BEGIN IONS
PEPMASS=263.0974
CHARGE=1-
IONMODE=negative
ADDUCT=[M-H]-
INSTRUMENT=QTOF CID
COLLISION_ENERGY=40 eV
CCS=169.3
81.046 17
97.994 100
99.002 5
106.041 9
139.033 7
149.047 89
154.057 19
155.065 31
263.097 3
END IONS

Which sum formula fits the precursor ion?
C12H15N4OS-
What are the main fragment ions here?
155.065 C7H11N2S-, 154.057 C7H10N2S-, 97.994 C3H2N2S-
Ion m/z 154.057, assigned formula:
C7H10N2S-
From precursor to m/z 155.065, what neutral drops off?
C5H4N2O
Candidate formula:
C12H16N4OS
RDB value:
7
Predicted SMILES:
c1(C(=O)Nc2nc(C(C)(C)C)cs2)cnn(C)c1
